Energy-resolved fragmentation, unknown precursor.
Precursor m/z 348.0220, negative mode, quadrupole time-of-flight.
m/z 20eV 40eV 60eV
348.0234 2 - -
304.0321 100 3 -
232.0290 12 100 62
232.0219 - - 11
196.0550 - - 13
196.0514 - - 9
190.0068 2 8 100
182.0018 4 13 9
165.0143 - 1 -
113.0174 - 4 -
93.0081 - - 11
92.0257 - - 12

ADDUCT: [M-H]-
FORMULA: C15H12ClN3O3S
SMILES: Cc1cn2c(=O)c(C(=O)Nc3cc(Cl)cc(C)c3O)cnc2s1
NAME: N-(5-chloro-2-hydroxy-3-methylphenyl)-2-methyl-5-oxo-5H-[1,3]thiazolo[3,2-a]pyrimidine-6-carboxamide
